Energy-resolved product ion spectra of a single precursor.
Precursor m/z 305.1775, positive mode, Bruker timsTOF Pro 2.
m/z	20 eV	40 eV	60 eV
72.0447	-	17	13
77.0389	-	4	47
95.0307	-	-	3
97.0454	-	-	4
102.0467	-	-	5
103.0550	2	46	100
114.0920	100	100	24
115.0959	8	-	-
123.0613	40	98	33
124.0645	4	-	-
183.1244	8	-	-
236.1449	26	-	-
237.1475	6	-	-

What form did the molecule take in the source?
[M+H]+
MS2 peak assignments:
236.1449 C14H19FNO+, 123.0613 C8H8F+, 114.0920 C6H12NO+, 77.0389 C6H5+, 72.0447 C3H6NO+
Candidate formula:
C16H21FN4O
Any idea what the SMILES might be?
CCN(C(=O)CCCn1cncn1)C(C)c1ccc(F)cc1
